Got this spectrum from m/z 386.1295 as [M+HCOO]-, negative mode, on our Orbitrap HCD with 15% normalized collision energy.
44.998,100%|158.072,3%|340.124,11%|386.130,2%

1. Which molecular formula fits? C17H19N5OS
2. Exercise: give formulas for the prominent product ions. 340.124 C17H18N5OS-
3. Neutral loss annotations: CH2O2 (formic acid from the adduct) to 340.124
4. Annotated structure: Cc1cc(-c2cccnc2)nn1CCNC(=O)NCc1cccs1
